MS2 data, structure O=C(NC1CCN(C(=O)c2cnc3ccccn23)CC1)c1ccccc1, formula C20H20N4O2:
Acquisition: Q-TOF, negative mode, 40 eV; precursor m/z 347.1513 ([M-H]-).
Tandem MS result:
strong (>30%): 117.0455 [C7H5N2-]
medium (5-30%): 77.0383 [C6H5-] 119.0500 [C8H7O-] 120.0446 [C7H6NO-] 133.0628 [C7H7N3-] 174.0919 [C11H12NO-]
weak (<5%): 146.0619 [C9H8NO-] 347.1566
CCS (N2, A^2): 192.3
